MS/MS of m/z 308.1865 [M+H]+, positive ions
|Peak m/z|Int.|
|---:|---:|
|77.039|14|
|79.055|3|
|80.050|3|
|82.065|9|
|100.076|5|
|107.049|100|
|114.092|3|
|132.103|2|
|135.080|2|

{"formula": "C17H25NO4", "diagnostic_ions": "107.049 = hydroxybenzyl, 77.039 = phenyl", "smiles": "CCOc1ccc(CCC(=O)N2CC(OC)CC2CO)cc1", "instrument": "Bruker timsTOF Pro 2", "collision_energy": "60 eV", "ccs": "170.1"}
